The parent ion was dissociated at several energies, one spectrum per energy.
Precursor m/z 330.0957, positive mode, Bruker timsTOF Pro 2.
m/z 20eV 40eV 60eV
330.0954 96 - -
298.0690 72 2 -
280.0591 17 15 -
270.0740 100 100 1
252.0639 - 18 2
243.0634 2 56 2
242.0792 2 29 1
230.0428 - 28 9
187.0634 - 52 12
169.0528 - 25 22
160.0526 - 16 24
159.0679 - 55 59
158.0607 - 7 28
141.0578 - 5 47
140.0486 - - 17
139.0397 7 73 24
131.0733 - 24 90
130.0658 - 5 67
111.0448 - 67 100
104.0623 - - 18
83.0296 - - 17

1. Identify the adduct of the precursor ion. [M+H]+
2. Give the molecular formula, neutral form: C15H14F3NO4
3. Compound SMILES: COCc1ccc(C(=O)Nc2cccc(OCC(F)(F)F)c2)o1
